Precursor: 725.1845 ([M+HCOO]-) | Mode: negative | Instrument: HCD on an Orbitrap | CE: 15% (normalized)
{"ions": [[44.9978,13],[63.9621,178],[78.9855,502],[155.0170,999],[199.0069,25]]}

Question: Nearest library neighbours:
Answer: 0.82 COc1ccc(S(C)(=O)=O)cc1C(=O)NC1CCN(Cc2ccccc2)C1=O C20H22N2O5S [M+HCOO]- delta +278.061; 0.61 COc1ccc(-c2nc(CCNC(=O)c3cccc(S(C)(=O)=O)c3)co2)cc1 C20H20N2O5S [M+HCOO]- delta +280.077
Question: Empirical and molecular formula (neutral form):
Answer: C34H36N2O9S2
Question: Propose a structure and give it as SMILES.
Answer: COC(=O)CN(c1ccc(CN(c2ccc(OCc3ccc(C)cc3)c(C(=O)OC)c2)S(=O)(=O)Cc2ccccc2)cc1)S(C)(=O)=O
Question: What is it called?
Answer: PTP1B-IN-2
